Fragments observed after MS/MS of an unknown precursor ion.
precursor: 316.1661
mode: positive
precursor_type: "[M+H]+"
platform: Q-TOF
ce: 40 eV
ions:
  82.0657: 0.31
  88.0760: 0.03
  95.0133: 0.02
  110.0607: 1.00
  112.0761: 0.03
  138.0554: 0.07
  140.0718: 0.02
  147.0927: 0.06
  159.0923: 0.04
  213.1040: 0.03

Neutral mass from [M+H]+: 316.1661 - 1.0073 = 315.1588 Da.
Got 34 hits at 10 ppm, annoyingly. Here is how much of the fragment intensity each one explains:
C10H21N9OS -0.5 ppm, 99%
C17H21N3O3 +1.7 ppm, 100%
C12H22ClN7O +4.4 ppm, 97%
C11H22N7O2P +5.0 ppm, 100%
C10H18FN9O2 +6.6 ppm, 100%
Result: C17H21N3O3 (+1.7 ppm, RDBE 9). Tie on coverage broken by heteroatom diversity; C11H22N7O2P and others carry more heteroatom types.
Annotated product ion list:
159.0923 C10H11N2+, loss of C7H11NO3
147.0927 C9H11N2+, loss of C8H11NO3
112.0761 C6H10NO+, loss of C11H12N2O2
110.0607 C6H8NO+, loss of C11H14N2O2
82.0657 C5H8N+, loss of C12H14N2O3
Explained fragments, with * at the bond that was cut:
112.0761 *CCN1CC(*)CC1=O
110.0607 *CCN1CC(*)CC1=O
Assigned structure CCc1ccc(-c2noc(C3CC(=O)N(CCOC)C3)n2)cc1; molecular formula C17H21N3O3.
